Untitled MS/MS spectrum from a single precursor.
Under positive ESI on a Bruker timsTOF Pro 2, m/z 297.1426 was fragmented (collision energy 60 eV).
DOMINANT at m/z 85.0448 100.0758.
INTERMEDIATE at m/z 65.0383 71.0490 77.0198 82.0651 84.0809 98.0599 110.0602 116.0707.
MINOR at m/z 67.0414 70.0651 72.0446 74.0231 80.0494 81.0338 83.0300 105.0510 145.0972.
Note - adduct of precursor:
[M+H]+
What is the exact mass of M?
296.1348
Formula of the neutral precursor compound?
C12H19F3N2O3
Annotated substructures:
amide, alcohol, piperidine, trifluoromethyl
Structure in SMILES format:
O=C(CC(C)(C)C(F)(F)F)N1CCCC(O)(C(N)=O)C1
Compound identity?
3-hydroxy-1-(4,4,4-trifluoro-3,3-dimethylbutanoyl)piperidine-3-carboxamide
